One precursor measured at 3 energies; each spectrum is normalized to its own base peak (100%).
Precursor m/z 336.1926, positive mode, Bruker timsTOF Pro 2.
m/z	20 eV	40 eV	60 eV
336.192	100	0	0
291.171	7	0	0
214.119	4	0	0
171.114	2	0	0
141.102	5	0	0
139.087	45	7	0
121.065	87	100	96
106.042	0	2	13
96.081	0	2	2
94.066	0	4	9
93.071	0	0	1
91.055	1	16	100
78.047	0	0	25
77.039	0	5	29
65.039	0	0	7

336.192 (C17H26N3O4+) dominates at low energy and 91.055 (C7H7+) at high energy.
ADDUCT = [M+H]+
FORMULA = C17H25N3O4
SMILES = COc1cccc(COCC(=O)NC2CCN(CC(N)=O)CC2)c1
